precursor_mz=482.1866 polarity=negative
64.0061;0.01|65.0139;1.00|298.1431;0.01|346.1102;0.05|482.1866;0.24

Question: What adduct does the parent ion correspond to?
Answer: [M-H]-
Question: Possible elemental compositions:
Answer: C24H29N5O4S (-0.3 ppm), C12H29F3N9O6P (+1.7 ppm), C14H35FN5O8PS (+2.2 ppm); 124 CHNOPSFCl formulas within 5 ppm
Question: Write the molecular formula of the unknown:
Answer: C24H29N5O4S
Question: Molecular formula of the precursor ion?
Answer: C24H28N5O4S-
Question: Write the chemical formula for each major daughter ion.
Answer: 65.0139 C3HN2-
Question: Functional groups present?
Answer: amide, aniline nitrogen, sulfonamide, benzene ring, piperazine, pyrazole
Question: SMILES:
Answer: c1c(C(=O)N2CCN(c3cccc(C)c3)C(C)C2)n[nH]c1S(=O)(=O)Nc1ccc(OCC)cc1
Question: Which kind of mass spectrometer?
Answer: Orbitrap ID-X, MSn scans merged into one pseudo-MS2
Question: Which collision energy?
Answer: NCE 20/40/45/60 merged
